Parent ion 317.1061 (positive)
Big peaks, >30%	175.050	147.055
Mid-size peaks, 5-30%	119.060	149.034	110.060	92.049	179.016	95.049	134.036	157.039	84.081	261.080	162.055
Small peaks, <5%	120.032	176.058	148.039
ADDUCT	[M+H]+
FORMULA	C15H16N4O2S
FRAGMENTS	261.080 C12H13N4OS+, 95.049 C6H7O+
RDBE	10
SMILES	CCCCc1nnc2sc(-c3ccc4c(c3)OCCO4)nn12
INSTRUMENT	Orbitrap ID-X
COLLISION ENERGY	NCE 60
